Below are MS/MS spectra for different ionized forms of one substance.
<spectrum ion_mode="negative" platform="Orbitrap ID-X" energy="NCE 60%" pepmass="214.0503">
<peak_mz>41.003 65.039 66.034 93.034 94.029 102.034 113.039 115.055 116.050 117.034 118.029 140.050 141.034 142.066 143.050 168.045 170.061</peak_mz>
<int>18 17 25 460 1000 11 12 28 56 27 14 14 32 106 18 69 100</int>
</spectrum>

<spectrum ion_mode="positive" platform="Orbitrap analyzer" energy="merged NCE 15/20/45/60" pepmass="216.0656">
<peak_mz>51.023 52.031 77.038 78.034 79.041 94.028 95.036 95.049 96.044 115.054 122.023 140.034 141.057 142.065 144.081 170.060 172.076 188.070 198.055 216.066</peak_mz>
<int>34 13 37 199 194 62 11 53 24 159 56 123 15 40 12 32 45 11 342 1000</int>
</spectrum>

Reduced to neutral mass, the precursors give 215.0576 from 214.0503 as [M-H]-, 215.0583 from 216.0656 as [M+H]+.
1. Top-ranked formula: C12H9NO3
2. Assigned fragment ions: from the [M-H]- precursor, 170.061 C11H8NO-; 168.045 C11H6NO-; 142.066 C10H8N-; 94.029 C5H4NO-; 93.034 C6H5O-
3. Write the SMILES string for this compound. c1cccc(Oc2cnccc2C(=O)O)c1
